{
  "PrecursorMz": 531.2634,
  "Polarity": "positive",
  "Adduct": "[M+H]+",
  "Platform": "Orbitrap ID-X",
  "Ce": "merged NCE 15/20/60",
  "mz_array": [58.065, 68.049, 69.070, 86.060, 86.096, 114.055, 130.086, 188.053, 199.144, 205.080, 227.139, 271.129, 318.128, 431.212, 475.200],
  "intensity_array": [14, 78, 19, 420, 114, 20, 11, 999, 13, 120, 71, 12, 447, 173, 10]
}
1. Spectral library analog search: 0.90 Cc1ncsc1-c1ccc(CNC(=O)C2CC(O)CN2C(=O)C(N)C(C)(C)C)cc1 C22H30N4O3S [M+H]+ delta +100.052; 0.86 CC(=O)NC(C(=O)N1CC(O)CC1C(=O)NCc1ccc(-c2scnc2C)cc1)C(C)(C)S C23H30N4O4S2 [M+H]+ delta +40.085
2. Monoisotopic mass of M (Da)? 530.2563
3. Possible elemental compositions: C27H38N4O5S (-0.3 ppm), C23H41ClF2N2O7 (-1.7 ppm), C28H34N8OS (-2.8 ppm), C18H43N8O4PS2 (-4.7 ppm); 146 CHNOPSFCl formulas within 5 ppm
4. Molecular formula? C27H38N4O5S
5. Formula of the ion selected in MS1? C27H39N4O5S+
6. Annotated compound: (S,R,S)-AHPC-Boc
7. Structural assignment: Cc1ncsc1-c1ccc(CNC(=O)C2CC(O)CN2C(=O)C(NC(=O)OC(C)(C)C)C(C)(C)C)cc1
